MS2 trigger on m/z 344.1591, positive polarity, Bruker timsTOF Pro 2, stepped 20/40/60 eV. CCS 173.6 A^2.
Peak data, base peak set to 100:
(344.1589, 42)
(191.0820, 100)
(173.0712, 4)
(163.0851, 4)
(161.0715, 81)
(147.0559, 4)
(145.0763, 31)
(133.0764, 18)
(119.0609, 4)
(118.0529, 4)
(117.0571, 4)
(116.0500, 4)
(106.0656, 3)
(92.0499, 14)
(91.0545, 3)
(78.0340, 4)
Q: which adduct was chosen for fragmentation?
[M+H]+
Elemental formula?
C16H20F3N3O2
Compound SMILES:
O=C(c1cccnc1N1CCOCC1)N1CCCC(C(F)(F)F)C1
